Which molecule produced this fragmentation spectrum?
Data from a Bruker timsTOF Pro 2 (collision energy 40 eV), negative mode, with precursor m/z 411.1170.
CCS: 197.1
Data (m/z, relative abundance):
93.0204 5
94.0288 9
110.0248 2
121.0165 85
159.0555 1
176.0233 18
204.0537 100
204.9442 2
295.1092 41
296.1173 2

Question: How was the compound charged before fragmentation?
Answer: [M+HCOO]-
Question: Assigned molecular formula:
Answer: C18H17F3N2O3
Question: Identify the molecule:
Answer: 1-[6-(benzyloxy)pyridine-3-carbonyl]-3-(trifluoromethyl)pyrrolidin-3-ol
Question: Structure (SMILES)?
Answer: O=C(c1ccc(OCc2ccccc2)nc1)N1CCC(O)(C(F)(F)F)C1
